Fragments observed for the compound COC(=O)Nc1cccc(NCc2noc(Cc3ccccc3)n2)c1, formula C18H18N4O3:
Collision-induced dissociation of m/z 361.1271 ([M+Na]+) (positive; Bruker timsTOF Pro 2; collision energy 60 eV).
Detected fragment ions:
strong (>30%): 147.0558 [C8H7N2O+]
medium (5-30%): 119.0599 [C7H7N2+] 119.0366 90.0343 [C6H4N+]
weak (<5%): 77.0385 [C6H5+]
Ion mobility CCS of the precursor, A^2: 173.8
